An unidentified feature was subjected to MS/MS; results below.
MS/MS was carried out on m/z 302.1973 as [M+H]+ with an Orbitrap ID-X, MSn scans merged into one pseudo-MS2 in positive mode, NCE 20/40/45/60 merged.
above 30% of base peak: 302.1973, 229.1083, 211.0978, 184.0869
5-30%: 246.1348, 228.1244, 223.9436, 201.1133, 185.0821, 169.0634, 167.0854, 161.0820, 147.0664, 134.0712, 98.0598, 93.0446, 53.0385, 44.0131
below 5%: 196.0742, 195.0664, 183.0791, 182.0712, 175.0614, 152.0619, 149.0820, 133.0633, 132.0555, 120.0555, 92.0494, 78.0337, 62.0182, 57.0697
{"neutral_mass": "301.1903", "formula": "C16H23N5O", "smiles": "Cn1c(N2CCC(C(=O)NC(C)(C)C)C2)nc2cccnc21", "name": "N-tert-butyl-1-{3-methyl-3H-imidazo[4,5-b]pyridin-2-yl}pyrrolidine-3-carboxamide"}
